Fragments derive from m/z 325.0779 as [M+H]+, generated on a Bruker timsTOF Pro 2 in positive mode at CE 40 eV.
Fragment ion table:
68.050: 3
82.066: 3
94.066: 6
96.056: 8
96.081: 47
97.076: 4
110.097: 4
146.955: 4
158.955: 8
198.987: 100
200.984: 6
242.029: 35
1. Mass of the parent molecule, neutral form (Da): 324.0698
2. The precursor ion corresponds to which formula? C12H18BrN6+
3. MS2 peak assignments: 242.029 C9H13BrN3+, 198.987 C7H8BrN2+, 96.081 C6H10N+
4. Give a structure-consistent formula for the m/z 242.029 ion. C9H13BrN3+
5. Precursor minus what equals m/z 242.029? C3H5N3
6. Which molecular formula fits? C12H17BrN6
7. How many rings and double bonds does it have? 7
8. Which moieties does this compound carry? tertiary amine; piperidine; pyrazole; aryl bromide
9. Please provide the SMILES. Cn1nncc1CN1CCC(n2cc(Br)cn2)CC1
10. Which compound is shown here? 4-(4-bromo-1H-pyrazol-1-yl)-1-[(1-methyl-1H-1,2,3-triazol-5-yl)methyl]piperidine
